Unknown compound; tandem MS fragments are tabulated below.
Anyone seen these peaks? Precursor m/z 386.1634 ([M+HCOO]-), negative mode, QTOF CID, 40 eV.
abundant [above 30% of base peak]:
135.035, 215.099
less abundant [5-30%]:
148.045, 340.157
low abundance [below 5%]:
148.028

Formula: C18H20FN5O
Smiles: Cn1cc(C(=O)NCC2CCN(c3ccc(C#N)cc3F)CC2)cn1
